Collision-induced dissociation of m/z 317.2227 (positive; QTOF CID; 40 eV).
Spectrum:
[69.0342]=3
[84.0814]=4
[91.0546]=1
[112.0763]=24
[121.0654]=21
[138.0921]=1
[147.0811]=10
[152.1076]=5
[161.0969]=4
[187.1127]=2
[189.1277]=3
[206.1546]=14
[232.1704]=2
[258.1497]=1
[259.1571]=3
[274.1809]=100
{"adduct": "[M+H]+", "formula": "C19H28N2O2", "smiles": "COc1cccc(CC2CCN(C(=O)C3CCNC3C)CC2)c1"}
